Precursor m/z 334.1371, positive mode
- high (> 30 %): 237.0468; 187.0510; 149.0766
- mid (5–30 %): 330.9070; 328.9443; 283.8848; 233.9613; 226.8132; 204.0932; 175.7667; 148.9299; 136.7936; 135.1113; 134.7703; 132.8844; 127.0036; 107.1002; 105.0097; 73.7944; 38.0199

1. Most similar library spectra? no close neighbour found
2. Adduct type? [M+H-H2O]+
3. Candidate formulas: C12H22F5N3OS (0.0 ppm), C10H25ClF2N5O2P (+0.4 ppm), C17H19F2N3O3 (+2.7 ppm); 63 CHNOPSFCl formulas within 10 ppm
4. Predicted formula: C17H19F2N3O3
5. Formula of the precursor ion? C17H18F2N3O2+
6. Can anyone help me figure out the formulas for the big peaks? 237.0468 C11H7F2N2O2+; 204.0932 C11H11FN3+; 187.0510 C10H7N2O2+
7. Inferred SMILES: CN(CC(O)C1CC1)C(=O)c1c[nH]nc1-c1cccc(OC(F)F)c1
8. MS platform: Bruker timsTOF Pro 2
9. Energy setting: stepped 20/40/60 eV
10. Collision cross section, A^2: 177.8
